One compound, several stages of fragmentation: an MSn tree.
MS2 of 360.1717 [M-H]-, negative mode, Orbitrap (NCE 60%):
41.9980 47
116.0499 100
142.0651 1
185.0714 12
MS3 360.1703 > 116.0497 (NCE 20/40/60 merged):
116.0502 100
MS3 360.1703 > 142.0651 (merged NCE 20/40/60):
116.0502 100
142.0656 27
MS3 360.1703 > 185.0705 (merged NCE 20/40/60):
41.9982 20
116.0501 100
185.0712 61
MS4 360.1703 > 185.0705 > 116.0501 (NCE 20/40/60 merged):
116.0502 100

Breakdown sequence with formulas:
C22H22N3O2- -(C14H16N2O2)-> C8H6N-
C22H22N3O2- -(C12H14N2O2)-> C10H8N-
Question: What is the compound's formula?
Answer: C22H23N3O2
Question: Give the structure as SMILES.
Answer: COCCn1c(C(=O)NCCc2c[nH]c3ccccc23)cc2ccccc21
